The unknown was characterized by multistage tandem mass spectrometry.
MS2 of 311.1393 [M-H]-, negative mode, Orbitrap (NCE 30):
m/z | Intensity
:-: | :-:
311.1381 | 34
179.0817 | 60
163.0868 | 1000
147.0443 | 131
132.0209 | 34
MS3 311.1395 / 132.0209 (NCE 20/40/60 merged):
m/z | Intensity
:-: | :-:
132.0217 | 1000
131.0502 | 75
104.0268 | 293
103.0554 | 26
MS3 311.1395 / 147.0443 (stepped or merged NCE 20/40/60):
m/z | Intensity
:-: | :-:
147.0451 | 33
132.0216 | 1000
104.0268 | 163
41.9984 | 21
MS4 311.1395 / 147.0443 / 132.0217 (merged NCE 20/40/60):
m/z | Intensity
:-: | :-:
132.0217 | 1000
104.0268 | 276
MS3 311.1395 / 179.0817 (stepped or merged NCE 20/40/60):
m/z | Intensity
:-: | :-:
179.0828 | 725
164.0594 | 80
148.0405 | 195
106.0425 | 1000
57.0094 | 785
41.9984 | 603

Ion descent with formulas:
C18H19N2O3-, minus C10H15N2O gives C8H4O2-
C18H19N2O3-, minus C9H12N2O gives C9H7O2-, minus CH3 gives C8H4O2-
C18H19N2O3-, minus C9H8O gives C9H11N2O2-
Give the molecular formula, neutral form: C18H20N2O3. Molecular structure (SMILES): COc1ccc(CC(=O)NNC(=O)CCc2ccccc2)cc1.
